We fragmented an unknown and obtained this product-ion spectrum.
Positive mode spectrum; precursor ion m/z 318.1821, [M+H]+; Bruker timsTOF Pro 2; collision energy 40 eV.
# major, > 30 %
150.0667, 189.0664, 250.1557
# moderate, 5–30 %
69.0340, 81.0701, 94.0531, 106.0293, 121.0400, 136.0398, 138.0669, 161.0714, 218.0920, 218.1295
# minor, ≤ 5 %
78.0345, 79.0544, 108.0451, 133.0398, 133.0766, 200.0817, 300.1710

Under [M+H]+, neutral M equals 318.1821 - 1.0073 = 317.1748 Da.
With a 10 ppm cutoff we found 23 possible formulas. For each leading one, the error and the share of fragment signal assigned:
C10H23N9OS +0.6 ppm, 89%
C17H23N3O3 +2.8 ppm, 98%
C11H24N7O2P +6.0 ppm, 76%
C10H20FN9O2 +7.6 ppm, 76%
C12H21F2N7O -8.6 ppm, 67%
Top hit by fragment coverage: C17H23N3O3 [+2.8 ppm, RDBE 8]
Fragment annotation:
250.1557 C13H20N3O2+, loss of C4H4O
218.1295 C12H16N3O+, loss of C5H8O2
189.0664 C10H9N2O2+, loss of C7H15NO
161.0714 C9H9N2O+, loss of C8H15NO2
150.0667 C7H8N3O+, loss of C10H16O2
121.0400 C6H5N2O+, loss of C11H19NO2
106.0293 C6H4NO+, loss of C11H20N2O2
94.0531 C5H6N2+, loss of C12H18NO3
69.0340 C4H5O+, loss of C13H19N3O2
Give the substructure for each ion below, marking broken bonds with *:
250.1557 *Nc1cc(C(=O)N2CC(C)(CCOC)C2)ccn1
218.1295 *CCC1(C)CN(C(=O)c2ccnc(N*)c2)C1
189.0664 *C(=O)c1ccnc(NC(=O)C2CC2)c1
161.0714 *c1ccnc(NC(=O)C2CC2)c1
Note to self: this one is C(CC1(C)CN(C(=O)c2ccnc(NC(=O)C3CC3)c2)C1)OC, C17H23N3O3.
